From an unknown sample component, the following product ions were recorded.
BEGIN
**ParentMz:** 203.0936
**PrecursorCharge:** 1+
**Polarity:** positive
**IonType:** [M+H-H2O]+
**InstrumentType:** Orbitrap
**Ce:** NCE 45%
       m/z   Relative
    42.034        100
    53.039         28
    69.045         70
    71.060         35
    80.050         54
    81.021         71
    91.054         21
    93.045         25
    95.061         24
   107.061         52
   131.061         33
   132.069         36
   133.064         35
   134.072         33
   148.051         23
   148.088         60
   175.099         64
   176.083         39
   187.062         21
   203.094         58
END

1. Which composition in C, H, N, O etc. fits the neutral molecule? C10H12N4O2
2. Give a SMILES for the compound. Cc1cnn(-c2c(C(=O)O)c(C)nn2C)c1
